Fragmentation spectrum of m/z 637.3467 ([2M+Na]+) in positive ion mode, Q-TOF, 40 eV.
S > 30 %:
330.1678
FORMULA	C17H25NO4
